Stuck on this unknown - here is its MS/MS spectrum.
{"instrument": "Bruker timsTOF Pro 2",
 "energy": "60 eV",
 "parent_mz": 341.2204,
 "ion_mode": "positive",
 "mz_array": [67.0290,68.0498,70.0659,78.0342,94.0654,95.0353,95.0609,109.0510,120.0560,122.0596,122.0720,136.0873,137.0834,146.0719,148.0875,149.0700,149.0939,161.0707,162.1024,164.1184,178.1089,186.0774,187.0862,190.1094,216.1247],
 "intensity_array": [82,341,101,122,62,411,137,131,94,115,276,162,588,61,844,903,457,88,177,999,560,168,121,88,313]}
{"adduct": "[M+H]+", "fragments": "164.1184 C9H14N3+; 149.0700 C6H7N5+; 148.0875 C8H10N3+", "formula": "C17H24N8", "rdbe": "10", "smiles": "CCCc1cc(NC2CCc3nc(C(C)C)nn3C2)n2ncnc2n1"}
